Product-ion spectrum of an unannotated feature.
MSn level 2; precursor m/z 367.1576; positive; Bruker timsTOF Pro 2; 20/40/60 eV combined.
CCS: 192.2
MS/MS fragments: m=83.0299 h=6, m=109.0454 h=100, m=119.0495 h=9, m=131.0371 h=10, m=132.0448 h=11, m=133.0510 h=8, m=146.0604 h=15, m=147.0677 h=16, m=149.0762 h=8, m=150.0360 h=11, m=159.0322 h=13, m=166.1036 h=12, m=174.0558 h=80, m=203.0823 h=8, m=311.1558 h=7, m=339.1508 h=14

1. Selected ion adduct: [M+H]+
2. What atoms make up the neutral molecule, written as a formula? C20H19FN4O2
3. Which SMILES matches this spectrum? COc1cccc(-n2cc(C(=O)N3CC(C)(c4ccccc4F)C3)nn2)c1
4. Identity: 4-[3-(2-fluorophenyl)-3-methylazetidine-1-carbonyl]-1-(3-methoxyphenyl)-1H-1,2,3-triazole
